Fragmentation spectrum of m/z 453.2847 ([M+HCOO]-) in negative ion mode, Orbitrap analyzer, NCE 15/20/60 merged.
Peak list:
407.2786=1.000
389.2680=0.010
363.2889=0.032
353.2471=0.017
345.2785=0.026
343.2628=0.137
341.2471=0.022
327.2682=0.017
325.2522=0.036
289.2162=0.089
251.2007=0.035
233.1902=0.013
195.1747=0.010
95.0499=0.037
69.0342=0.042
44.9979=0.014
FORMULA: C24H40O5
NEUTRAL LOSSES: CH2O2 (formic acid from the adduct) to 407.2786
SMILES: CC(CCC(=O)O)C1CCC2C3C(O)CC4CC(O)CCC4(C)C3CC(O)C12C
NAME: cholic acid
